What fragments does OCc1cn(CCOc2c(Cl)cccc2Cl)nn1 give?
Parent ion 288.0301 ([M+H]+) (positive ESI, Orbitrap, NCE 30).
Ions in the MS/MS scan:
# intense (over 30%)
80.0494; 81.0572; 174.9714 [C7H5Cl2O+]; 188.9869 [C8H7Cl2O+]; 206.0369
# moderate (5 to 30%)
54.0464; 125.0152 [C7H6Cl+]; 127.0739 [C5H9N3O+]; 146.9764 [C6H5Cl2+]; 154.0180; 158.9763 [C7H5Cl2+]; 160.9556 [C6H3Cl2O+]; 160.9921 [C7H7Cl2+]; 162.9713 [C6H5Cl2O+]; 179.0259; 242.0137; 288.0308 [C11H12Cl2N3O2+]
